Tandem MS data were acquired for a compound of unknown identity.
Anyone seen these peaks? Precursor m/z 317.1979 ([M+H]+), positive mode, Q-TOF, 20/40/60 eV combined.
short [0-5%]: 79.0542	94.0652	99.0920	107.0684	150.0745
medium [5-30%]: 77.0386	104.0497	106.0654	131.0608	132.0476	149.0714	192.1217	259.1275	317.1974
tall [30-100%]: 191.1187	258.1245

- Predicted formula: C17H24N4O2
- Predicted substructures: amide; aniline nitrogen; benzene ring
- 2D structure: CCCCc1noc(CNc2cccc(C(=O)NC(C)C)c2)n1
- Structure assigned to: 3-{[(3-butyl-1,2,4-oxadiazol-5-yl)methyl]amino}-N-(propan-2-yl)benzamide
